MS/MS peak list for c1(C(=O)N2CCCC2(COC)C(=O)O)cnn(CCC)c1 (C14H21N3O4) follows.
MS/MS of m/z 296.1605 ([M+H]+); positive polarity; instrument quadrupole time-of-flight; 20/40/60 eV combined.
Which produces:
ABUNDANT, over 30%:
137.072 [C7H9N2O+] / 95.025 [C4H3N2O+] / 114.092 [C6H12NO+]
LESS ABUNDANT, 5 to 30%:
264.134 [C13H18N3O3+]
LOW ABUNDANCE, up to 5%:
250.155 [C13H20N3O2+] / 296.160 [C14H22N3O4+] / 82.065 [C5H8N+] / 236.118 [C12H16N2O3+]
